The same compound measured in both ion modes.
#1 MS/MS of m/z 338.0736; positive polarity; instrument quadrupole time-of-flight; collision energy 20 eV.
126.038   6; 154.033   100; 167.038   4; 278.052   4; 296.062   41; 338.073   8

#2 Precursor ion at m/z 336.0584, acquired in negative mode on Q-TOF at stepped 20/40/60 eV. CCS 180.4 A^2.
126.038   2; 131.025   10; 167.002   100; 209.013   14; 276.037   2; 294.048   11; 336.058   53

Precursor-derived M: 337.0663 from 338.0736 as [M+H]+, 337.0657 from 336.0584 as [M-H]-.
Formula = C15H16ClN3O2S
Fragments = from the [M-H]- precursor, 294.048 C13H13ClN3OS-; 209.013 C9H6ClN2O2-; 167.002 C7H4ClN2O-; 131.025 C7H3N2O-
Smiles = CC(=O)Nc1ccc(Cl)cc1NC(=O)c1cnc(C(C)C)s1
